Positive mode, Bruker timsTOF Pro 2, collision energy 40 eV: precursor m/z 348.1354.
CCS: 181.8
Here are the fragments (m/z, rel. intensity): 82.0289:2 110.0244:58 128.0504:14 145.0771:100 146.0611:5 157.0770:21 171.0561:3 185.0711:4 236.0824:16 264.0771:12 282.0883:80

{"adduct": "[M+H]+", "candidate_formulas": "C15H20F3N3OS (+0.6 ppm), C20H17N3O3 (+3.3 ppm), C10H23FN3O7P (+6.8 ppm); 75 CHNOPSFCl formulas within 10 ppm", "formula": "C20H17N3O3", "rdbe": "14", "smiles": "O=C(CN1C(=O)C2C3C=CC(C3)C2C1=O)Nc1ccc2ccccc2n1"}
